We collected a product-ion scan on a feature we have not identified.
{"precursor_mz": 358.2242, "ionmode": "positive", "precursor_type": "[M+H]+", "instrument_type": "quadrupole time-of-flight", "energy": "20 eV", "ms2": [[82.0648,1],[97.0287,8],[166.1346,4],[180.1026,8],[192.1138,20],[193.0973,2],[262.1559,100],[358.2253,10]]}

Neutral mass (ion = [M+H]+): 358.2242 - 1.0073 = 357.2169 Da.
My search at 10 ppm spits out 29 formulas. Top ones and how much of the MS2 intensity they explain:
C19H27N5O2 +1.3 ppm, 100%
C16H28FN5O3 -1.9 ppm, 100%
C17H32N3O3P -3.4 ppm, 100%
C14H28ClN9 +3.7 ppm, 100%
C12H32FN7S2 +6.9 ppm, 91%
In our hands C19H27N5O2 and C14H28ClN9 covered the product ions equally; we went with C19H27N5O2 (+1.3 ppm, RDBE 9).
My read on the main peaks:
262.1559 C14H20N3O2+, loss of C5H8N2
192.1138 C10H14N3O+, loss of C9H14N2O
180.1026 C10H14NO2+, loss of C9H14N4
166.1346 C9H16N3+, loss of C10H12N2O2
97.0287 C5H5O2+, loss of C14H23N5
Product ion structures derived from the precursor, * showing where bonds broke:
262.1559 *C1OCCC1C(=O)N1CCC(n2ccc(C)n2)CC1
192.1138 *C(=O)N1CCC(n2ccc(C)n2)CC1
180.1026 *C1CCN(C(=O)C2CCOC2*)CC1
166.1346 *N1CCC(n2ccc(C)n2)CC1
Compound: Cc1ccn(C2CCN(C(=O)C3CCOC3c3cnn(C)c3C)CC2)n1; Formula: C19H27N5O2
